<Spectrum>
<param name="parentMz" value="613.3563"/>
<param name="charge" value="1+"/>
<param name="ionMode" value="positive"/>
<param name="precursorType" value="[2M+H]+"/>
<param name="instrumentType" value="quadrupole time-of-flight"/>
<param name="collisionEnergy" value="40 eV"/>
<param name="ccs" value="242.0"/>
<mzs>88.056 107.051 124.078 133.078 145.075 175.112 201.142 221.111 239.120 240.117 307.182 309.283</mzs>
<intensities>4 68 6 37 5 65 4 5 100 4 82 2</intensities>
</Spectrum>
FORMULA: C17H23FN2O2
FRAGMENTS: 175.112 C12H15O+, 145.075 C9H9N2+, 133.078 C5H10FN2O+, 88.056 C4H7FN+
SMILES: O=C(NCc1ccccc1OC1CCCC1)C1CC(F)CN1
NAME: (2R,4S)-N-{[2-(cyclopentyloxy)phenyl]methyl}-4-fluoropyrrolidine-2-carboxamide
